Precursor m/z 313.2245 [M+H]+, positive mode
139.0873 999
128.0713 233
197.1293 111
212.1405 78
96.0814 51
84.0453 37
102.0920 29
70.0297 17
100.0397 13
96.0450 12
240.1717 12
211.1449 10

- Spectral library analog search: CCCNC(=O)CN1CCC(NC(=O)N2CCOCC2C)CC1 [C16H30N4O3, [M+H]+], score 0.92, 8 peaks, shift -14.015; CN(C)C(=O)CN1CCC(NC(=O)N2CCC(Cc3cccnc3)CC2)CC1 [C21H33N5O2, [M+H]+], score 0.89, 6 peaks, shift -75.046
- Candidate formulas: C15H28N4O3 (+3.5 ppm), C15H31ClF2N2 (+9.1 ppm), C20H28N2O (-9.4 ppm); 10 CHNOPSFCl formulas within 10 ppm
- Anyone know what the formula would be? C15H28N4O3
- Peak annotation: 212.1405 C10H18N3O2+; 197.1293 C10H17N2O2+; 139.0873 C7H11N2O+; 128.0713 C6H10NO2+; 96.0814 C6H10N+; 84.0453 C4H6NO+
- Molecular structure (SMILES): CN(C)C(=O)CN1CCC(NC(=O)N2CCCOCC2)CC1
- MS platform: Bruker timsTOF Pro 2
- CE: 40 eV
- CCS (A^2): 177.7
